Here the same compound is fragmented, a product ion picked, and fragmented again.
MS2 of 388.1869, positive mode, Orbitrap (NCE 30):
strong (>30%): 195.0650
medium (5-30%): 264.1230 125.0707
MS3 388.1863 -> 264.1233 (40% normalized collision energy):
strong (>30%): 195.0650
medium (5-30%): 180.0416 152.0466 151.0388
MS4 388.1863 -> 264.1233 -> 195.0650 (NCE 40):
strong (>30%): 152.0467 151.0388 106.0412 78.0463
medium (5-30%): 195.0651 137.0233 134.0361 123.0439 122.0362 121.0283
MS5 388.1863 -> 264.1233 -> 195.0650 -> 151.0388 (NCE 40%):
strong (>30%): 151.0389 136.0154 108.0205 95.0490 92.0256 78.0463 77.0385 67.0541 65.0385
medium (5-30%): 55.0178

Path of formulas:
C20H26N3O5+ -(C6H8N2O)-> C14H18NO4+ -(C4H7N)-> C10H11O4+ -(C2H4O)-> C8H7O3+
ADDUCT: [M+H]+
FORMULA: C20H25N3O5
SMILES: COc1ccc(C(=O)N2CCC(Oc3cc(C)nc(C)n3)C2)c(OC)c1OC
